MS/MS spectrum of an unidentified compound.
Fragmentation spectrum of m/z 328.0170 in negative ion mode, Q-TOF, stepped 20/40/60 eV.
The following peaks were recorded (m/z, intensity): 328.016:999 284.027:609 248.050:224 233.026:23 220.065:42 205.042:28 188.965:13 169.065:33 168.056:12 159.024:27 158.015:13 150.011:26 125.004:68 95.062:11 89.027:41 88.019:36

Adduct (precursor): [M-H]-. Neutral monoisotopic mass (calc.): 329.0237. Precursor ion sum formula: C12H11ClN3O4S-. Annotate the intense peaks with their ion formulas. 284.027 C11H11ClN3O2S-; 248.050 C11H10N3O2S-; 89.027 C6H3N-. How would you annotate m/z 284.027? C11H11ClN3O2S-. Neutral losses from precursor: CO2 (carbon dioxide) to 284.027. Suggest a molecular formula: C12H12ClN3O4S. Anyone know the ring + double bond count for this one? 8. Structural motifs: carboxylic acid; aniline nitrogen; sulfonamide; benzene ring; imidazole; aryl chloride. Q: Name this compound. 2-chloro-4-(1,2-dimethyl-1H-imidazole-4-sulfonamido)benzoic acid. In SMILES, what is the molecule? Cc1nc(S(=O)(=O)Nc2ccc(C(=O)O)c(Cl)c2)cn1C.
